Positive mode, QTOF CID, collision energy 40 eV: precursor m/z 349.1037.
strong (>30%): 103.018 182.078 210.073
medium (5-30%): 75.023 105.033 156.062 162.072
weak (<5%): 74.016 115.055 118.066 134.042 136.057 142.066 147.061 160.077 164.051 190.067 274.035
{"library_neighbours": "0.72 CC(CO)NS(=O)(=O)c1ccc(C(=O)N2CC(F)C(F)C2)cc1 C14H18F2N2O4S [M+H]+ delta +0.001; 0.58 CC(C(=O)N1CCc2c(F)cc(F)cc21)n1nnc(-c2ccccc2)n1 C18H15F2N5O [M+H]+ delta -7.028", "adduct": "[M+H]+", "neutral_mass": "348.0955", "formula": "C14H18F2N2O4S", "fragments": "210.073 C11H10F2NO+, 182.078 C10H10F2N+, 118.066 C5H9FNO+, 105.033 C7H5O+, 75.023 C6H3+", "smiles": "CC(O)CNS(=O)(=O)c1ccc(C(=O)N2CC(F)C(F)C2)cc1"}
